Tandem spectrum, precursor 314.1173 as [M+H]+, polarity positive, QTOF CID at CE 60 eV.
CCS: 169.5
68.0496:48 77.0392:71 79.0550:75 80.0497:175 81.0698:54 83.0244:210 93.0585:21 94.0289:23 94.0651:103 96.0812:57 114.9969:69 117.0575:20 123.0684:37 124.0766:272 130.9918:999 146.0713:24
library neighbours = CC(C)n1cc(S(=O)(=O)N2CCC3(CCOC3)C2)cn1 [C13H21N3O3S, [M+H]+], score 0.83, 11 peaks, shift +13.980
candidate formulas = C13H19N3O4S (+1.3 ppm), C14H12FN7O (+4.1 ppm), C13H16FN3O5 (+8.4 ppm); 47 CHNOPSFCl formulas within 10 ppm
formula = C13H19N3O4S
rdbe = 6
smiles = C1CC2CC(C(=O)O)C1N2S(=O)(=O)c1cnn(C(C)C)c1
